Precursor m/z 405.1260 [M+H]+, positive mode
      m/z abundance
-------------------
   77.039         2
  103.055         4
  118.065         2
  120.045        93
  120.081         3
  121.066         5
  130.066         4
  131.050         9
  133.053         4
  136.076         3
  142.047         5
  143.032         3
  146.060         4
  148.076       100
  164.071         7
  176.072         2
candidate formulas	C20H18F2N2O5 (+0.9 ppm), C16H20N8OS2 (-3.5 ppm), C19H16N8OS (+4.8 ppm), C12H23ClF2N6O3S (-5.4 ppm); 190 CHNOPSFCl formulas within 10 ppm
formula	C20H18F2N2O5
smiles	c1cccc2c1OC(C)C(=O)N2CCC(=O)NC(C(=O)O)c1ccc(F)cc1F
name	2-(2,4-difluorophenyl)-2-[3-(2-methyl-3-oxo-3,4-dihydro-2H-1,4-benzoxazin-4-yl)propanamido]acetic acid
instrument	Bruker timsTOF Pro 2
collision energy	60 eV
ccs	193.6
